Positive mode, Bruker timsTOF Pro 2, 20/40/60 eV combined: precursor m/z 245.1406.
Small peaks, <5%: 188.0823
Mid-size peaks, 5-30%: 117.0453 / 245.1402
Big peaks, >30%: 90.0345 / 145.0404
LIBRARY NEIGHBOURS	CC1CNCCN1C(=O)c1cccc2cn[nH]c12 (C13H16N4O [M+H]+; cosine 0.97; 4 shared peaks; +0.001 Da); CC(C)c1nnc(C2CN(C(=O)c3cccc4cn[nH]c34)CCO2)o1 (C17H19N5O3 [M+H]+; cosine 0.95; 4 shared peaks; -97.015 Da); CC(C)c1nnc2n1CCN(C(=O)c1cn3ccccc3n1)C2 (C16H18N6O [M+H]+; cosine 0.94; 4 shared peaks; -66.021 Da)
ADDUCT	[M+H]+
CANDIDATE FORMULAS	C10H17FN4O2 (-0.9 ppm), C11H21N2O2P (-3.0 ppm), C13H16N4O (+3.7 ppm); 9 CHNOPSFCl formulas within 10 ppm
FORMULA	C13H16N4O
PRECURSOR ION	C13H17N4O+
FRAGMENTS	145.0404 C8H5N2O+; 117.0453 C7H5N2+
GROUPS	amide; secondary amine; benzene ring; piperazine; pyrazole
NAME	7-(3-methylpiperazine-1-carbonyl)-1H-indazole
SMILES	CC1CN(C(=O)c2cccc3cn[nH]c23)CCN1
